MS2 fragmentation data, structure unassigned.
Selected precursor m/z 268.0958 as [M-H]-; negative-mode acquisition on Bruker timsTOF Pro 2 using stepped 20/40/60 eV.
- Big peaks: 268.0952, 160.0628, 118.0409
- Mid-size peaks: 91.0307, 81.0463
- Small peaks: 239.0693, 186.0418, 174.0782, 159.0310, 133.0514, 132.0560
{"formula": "C12H11N7O", "smiles": "Cn1cc(C(=O)Nc2ccc(-n3cncn3)nc2)cn1"}
